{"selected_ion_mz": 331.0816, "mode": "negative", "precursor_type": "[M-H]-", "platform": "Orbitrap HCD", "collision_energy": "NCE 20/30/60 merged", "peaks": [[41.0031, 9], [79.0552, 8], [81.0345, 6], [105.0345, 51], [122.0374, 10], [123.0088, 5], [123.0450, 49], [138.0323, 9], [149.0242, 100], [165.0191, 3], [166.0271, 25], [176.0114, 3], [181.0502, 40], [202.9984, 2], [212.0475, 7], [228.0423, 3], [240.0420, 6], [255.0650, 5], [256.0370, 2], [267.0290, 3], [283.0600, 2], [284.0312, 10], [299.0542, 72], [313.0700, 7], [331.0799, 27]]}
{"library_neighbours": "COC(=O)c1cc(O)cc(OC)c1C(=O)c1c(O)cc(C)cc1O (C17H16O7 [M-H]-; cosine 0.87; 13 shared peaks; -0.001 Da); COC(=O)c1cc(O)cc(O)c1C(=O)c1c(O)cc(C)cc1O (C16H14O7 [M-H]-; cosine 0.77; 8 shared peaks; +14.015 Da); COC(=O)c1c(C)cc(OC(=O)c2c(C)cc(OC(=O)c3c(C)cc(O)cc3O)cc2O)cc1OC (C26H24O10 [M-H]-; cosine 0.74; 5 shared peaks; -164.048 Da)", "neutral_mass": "332.0896", "formula": "C17H16O7", "fragments": "299.0542 C16H11O6-, 284.0312 C15H8O6-, 181.0502 C9H9O4-, 166.0271 C8H6O4-, 149.0242 C8H5O3-, 123.0450 C7H7O2-, 122.0374 C7H6O2-, 105.0345 C7H5O-", "np_class": "Polyketides; Aromatic polyketides; Benzophenones", "groups": "ester; ketone; phenol; methoxy; benzene ring", "smiles": "O=C(c1c(O)cc(C)cc1O)c1c(O)cc(OC)cc1C(=O)OC", "name": "Isosulochrin"}
